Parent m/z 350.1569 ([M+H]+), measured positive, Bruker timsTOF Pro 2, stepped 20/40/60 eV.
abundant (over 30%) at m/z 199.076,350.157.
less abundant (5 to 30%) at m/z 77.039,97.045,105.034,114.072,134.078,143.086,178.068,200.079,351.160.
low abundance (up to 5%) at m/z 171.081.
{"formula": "C19H21F2NO3", "name": "4-(difluoromethyl)-1-(4,5-dimethyl-2-phenylfuran-3-carbonyl)piperidin-4-ol", "smiles": "Cc1oc(-c2ccccc2)c(C(=O)N2CCC(O)(C(F)F)CC2)c1C"}
